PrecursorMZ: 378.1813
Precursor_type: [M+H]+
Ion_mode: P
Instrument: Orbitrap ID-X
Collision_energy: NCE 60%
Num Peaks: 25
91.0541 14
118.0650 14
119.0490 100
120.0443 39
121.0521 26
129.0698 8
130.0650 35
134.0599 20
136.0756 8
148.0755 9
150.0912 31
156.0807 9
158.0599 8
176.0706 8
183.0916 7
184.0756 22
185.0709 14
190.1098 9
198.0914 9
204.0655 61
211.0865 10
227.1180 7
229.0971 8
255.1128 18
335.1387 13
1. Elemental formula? C22H23N3O3
2. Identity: 1-(2-methoxyphenyl)-4-{[5-(4-methylphenyl)-3-isoxazolyl]carbonyl}piperazine
3. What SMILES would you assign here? COc1ccccc1N1CCN(C(=O)c2cc(-c3ccc(C)cc3)on2)CC1
